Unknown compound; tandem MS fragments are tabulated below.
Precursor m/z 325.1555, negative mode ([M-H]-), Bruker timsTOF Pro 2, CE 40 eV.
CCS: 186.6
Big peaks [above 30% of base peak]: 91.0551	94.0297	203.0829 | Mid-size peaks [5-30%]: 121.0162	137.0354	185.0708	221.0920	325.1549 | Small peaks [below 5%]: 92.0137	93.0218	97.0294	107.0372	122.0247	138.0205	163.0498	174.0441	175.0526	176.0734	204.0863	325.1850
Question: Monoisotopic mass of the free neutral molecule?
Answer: 326.1630
Question: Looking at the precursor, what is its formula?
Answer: C19H21N2O3-
Question: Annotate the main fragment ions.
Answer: 203.0829 C11H11N2O2-; 185.0708 C11H9N2O-; 137.0354 C6H5N2O2-; 94.0297 C5H4NO-; 91.0551 C7H7-
Question: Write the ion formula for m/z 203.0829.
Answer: C11H11N2O2-
Question: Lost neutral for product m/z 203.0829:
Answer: C8H10O
Question: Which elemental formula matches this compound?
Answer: C19H22N2O3
Question: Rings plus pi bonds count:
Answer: 10
Question: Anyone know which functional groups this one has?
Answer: amide, phenol, benzene ring, pyridine, piperidine
Question: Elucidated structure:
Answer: O=C(c1cccnc1O)N1CCC(OCCc2ccccc2)CC1
